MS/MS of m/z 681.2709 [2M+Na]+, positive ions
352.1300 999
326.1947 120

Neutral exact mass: 329.1409. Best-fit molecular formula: C14H23N3O4S. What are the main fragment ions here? 352.1300 C14H23N3NaO4S+. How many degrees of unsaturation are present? 5. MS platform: Bruker timsTOF Pro 2. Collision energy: 60 eV. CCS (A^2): 264.7.
